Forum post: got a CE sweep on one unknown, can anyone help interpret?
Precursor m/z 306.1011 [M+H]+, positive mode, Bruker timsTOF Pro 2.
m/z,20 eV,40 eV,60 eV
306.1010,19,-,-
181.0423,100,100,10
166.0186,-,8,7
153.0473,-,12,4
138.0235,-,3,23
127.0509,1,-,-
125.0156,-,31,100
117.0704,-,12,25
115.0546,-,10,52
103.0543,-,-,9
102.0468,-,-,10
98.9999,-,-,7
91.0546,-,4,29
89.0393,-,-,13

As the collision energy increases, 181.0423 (C10H10ClO+) gives way to 125.0156 (C7H6Cl+) as the dominant ion.
formula	C15H16ClN3O2
smiles	Cc1cc(NC(=O)c2ccc(C(C)C)c(Cl)c2)nc(=O)[nH]1
